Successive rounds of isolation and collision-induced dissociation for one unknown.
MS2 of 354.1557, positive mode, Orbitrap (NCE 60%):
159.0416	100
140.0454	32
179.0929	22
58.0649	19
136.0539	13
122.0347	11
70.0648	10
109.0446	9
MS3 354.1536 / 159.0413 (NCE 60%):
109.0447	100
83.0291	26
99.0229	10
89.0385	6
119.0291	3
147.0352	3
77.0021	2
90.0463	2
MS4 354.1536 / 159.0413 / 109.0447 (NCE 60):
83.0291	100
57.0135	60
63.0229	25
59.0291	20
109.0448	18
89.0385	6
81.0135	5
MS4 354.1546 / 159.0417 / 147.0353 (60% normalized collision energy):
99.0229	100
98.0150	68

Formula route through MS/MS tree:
C16H19F3N5O+, minus C8H13N5O gives C8H6F3+, minus CF2 gives C7H6F+
Name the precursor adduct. [M+H]+. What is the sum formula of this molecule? C16H18F3N5O. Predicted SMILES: CN1CCn2nc(NC(=O)NCc3ccccc3C(F)(F)F)cc2C1.
